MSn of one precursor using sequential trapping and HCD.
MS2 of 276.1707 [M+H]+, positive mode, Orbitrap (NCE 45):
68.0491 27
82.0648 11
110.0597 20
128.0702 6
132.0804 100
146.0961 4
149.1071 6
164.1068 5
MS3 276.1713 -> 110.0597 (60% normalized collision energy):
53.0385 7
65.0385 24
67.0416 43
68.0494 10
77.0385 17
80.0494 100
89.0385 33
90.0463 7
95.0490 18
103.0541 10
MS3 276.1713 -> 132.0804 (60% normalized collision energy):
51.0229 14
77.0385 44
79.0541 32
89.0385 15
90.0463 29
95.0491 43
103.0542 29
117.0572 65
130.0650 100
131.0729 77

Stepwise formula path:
C15H22N3O2+ -(C9H14N2O)-> C6H8NO+
C15H22N3O2+ -(C6H12N2O2)-> C9H10N+
Formula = C15H21N3O2
Smiles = O=C(CC1CNCC1O)NCc1cncc2c1CCC2
